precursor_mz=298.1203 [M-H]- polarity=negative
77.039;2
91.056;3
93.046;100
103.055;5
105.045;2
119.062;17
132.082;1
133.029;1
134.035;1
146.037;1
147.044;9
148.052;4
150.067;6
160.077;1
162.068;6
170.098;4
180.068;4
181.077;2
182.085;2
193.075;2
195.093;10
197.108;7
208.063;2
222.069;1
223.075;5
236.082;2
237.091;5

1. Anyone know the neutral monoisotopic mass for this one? 299.1270
2. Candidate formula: C16H17N3O3
3. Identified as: 2-[N-methyl-1-(4-methylpyrimidin-5-yl)formamido]-3-phenylpropanoic acid
4. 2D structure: Cc1ncncc1C(=O)N(C)C(Cc1ccccc1)C(=O)O
5. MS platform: Bruker timsTOF Pro 2
6. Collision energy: 40 eV
7. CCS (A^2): 167.4
